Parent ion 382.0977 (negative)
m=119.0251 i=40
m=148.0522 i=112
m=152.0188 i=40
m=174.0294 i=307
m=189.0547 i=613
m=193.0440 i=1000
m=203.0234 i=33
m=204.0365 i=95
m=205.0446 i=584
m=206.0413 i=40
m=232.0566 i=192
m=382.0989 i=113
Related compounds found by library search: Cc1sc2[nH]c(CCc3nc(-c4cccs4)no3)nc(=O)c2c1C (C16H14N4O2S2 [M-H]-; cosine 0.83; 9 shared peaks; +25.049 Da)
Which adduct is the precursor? [M-H]-
Candidate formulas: C17H19ClFN3O4 (+0.4 ppm), C18H17N5O3S (-0.6 ppm), C10H16ClF6N7 (-2.6 ppm), C16H22N3O4PS (-4.9 ppm), C17H20Cl2FN5 (-7.8 ppm); 140 CHNOPSFCl formulas within 10 ppm
MolecularFormula: C18H17N5O3S
Assign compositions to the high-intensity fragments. 205.0446 C10H9N2OS-, 193.0440 C9H9N2OS-, 174.0294 C8H4N3O2-
Structure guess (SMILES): COc1cc(-c2noc(CCc3nc(=O)c4c(C)c(C)sc4[nH]3)n2)ccn1
Which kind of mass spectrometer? Bruker timsTOF Pro 2
Energy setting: 40 eV
Collision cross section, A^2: 271.0
